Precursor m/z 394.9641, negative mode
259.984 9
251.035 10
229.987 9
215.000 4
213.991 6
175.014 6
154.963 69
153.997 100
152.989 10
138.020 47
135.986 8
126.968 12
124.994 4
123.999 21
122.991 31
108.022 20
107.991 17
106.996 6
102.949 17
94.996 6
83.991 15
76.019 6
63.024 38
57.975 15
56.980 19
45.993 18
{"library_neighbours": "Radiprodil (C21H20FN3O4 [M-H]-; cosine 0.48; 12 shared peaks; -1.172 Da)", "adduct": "[M-H]-", "formula": "C14H8N2O8S2", "smiles": "O=C(O)c1cc(SSc2ccc([N+](=O)[O-])c(C(=O)O)c2)ccc1[N+](=O)[O-]", "instrument": "Orbitrap ID-X", "collision_energy": "NCE 60%"}
